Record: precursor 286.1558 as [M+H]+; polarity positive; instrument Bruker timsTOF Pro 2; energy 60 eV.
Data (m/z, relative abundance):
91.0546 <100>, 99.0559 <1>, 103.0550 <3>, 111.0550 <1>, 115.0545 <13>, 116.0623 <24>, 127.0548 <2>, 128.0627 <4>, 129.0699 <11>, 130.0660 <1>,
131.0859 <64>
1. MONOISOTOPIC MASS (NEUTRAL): 285.1477
2. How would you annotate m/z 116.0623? C9H8+
3. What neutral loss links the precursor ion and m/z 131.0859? C6H9N3O2
4. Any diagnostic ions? 91.0546 = benzyl/tropylium
5. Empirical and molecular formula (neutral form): C16H19N3O2
6. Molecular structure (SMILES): Cc1noc(CCNC(=O)C2CCCc3ccccc32)n1
